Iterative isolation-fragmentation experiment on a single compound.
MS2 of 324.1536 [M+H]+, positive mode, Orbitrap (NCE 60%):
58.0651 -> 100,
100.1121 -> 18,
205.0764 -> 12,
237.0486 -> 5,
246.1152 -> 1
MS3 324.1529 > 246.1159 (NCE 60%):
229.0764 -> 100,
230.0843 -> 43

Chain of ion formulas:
C19H22N3S+ -(C2H8NS)-> C17H14N2+
{"formula": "C19H21N3S", "name": "Cyamemazine", "smiles": "CC(CN(C)C)CN1c2ccccc2Sc2ccc(C#N)cc21"}
